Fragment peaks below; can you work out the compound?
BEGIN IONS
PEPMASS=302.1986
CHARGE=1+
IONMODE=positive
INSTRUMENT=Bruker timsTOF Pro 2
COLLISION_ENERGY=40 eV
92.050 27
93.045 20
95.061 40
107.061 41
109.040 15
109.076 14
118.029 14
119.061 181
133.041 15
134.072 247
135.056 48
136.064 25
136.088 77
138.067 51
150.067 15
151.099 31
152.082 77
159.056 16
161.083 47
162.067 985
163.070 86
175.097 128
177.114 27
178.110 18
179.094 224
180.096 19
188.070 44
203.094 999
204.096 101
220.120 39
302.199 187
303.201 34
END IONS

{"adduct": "[M+H]+", "formula": "C16H23N5O", "smiles": "Cc1nn(C)c(-n2ccnc2C)c1C(=O)NCC1CCCC1"}
